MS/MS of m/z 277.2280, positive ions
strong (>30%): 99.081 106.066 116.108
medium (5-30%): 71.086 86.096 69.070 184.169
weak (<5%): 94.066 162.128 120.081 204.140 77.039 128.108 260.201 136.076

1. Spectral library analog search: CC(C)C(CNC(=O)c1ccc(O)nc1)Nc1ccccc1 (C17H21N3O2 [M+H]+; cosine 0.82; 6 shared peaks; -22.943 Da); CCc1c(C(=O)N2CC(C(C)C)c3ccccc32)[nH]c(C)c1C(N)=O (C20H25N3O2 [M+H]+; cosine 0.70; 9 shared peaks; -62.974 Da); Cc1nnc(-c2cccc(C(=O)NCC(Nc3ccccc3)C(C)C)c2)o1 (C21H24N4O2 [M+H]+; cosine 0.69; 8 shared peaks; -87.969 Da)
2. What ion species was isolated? [M+H]+
3. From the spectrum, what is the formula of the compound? C17H28N2O
4. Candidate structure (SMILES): CC(C)C(CNC(=O)CC(C)(C)C)Nc1ccccc1
5. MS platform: Bruker timsTOF Pro 2
6. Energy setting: 40 eV
7. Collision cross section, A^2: 171.4
